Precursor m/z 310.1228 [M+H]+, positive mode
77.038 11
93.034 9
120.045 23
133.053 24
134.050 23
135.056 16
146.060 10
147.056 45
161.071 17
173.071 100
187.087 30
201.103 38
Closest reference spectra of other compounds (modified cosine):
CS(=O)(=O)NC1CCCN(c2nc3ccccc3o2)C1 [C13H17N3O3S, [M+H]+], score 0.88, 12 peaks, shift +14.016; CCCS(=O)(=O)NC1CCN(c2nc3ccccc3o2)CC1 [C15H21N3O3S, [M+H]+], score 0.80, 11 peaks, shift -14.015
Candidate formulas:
C14H19N3O3S (+2.6 ppm), C15H12FN7 (+5.5 ppm), C11H17F2N3O5 (+6.1 ppm); 38 CHNOPSFCl formulas within 10 ppm
Anyone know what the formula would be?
C14H19N3O3S
Any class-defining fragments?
77.038 = phenyl
Assigned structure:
CS(=O)(=O)NCC1CCCN(c2nc3ccccc3o2)C1
What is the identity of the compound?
N-{[1-(1,3-benzoxazol-2-yl)piperidin-3-yl]methyl}methanesulfonamide
Which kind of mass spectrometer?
Bruker timsTOF Pro 2
Which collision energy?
60 eV
CCS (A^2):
165.6
